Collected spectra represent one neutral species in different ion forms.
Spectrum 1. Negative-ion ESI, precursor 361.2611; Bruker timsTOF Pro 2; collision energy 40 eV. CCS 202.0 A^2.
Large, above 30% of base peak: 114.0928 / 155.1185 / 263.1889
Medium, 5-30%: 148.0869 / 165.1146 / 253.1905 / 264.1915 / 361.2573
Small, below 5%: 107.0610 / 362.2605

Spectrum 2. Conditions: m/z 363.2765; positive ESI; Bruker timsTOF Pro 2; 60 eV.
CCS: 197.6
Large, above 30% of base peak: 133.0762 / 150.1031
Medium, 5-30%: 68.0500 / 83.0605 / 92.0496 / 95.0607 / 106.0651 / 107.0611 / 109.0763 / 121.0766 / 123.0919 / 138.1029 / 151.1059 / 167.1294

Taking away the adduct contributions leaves 362.2684 from 361.2611 as [M-H]-; 362.2692 from 363.2765 as [M+H]+.
Top-ranked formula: C20H34N4O2
Product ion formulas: from the [M-H]- precursor, 263.1889 C14H23N4O-; 253.1905 C14H25N2O2-; 165.1146 C8H13N4-; 155.1185 C8H15N2O-; 114.0928 C6H12NO-
Any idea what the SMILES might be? Cn1cc(C2CN(C(=O)CC(C)(C)C)CC2NC(=O)CC(C)(C)C)cn1
